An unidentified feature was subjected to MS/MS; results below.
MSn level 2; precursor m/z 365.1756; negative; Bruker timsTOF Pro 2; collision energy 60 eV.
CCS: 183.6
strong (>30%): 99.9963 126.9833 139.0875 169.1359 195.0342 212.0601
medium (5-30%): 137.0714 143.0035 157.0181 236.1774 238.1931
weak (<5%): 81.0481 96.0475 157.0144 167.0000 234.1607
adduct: [M-H]-
neutral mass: 366.1823
precursor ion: C18H26ClN4O2-
formula: C18H27ClN4O2
rdbe: 7
groups: amide, tertiary amine, pyrrolidine, aryl chloride
smiles: CC(C(=O)NC1CCN(C(=O)c2cc(Cl)c[nH]2)C1)N1CCCCCC1
